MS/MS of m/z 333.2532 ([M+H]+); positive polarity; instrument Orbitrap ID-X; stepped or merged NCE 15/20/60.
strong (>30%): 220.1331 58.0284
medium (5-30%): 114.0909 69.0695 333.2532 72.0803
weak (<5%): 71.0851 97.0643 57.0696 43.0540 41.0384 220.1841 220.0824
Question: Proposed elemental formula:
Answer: C20H32N2O2
Question: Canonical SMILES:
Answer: CC(C)(C)NC(=O)COc1ccc(CNC2CCCCCC2)cc1
